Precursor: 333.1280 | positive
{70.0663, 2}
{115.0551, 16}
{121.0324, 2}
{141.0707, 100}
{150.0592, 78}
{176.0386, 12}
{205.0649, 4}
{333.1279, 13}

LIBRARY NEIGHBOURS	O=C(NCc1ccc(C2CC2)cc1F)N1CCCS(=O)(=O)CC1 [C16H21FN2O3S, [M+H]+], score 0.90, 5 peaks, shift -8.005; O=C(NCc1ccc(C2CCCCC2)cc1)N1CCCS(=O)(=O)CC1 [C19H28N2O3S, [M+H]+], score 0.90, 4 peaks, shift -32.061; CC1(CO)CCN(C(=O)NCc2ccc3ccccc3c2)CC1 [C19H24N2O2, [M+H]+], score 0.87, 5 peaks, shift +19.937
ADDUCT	[M+H]+
CANDIDATE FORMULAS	C13H19F2N4O2P (-1.9 ppm), C17H20N2O3S (+3.8 ppm), C14H24ClF3OS (+5.6 ppm), C11H21N6O2PS (+6.9 ppm); 72 CHNOPSFCl formulas within 10 ppm
FORMULA	C17H20N2O3S
SMILES	CS(=O)(=O)C1CCN(C(=O)NCc2ccc3ccccc3c2)C1
NAME	3-methanesulfonyl-N-[(naphthalen-2-yl)methyl]pyrrolidine-1-carboxamide
INSTRUMENT	Bruker timsTOF Pro 2
COLLISION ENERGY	20/40/60 eV combined
CCS	178.2
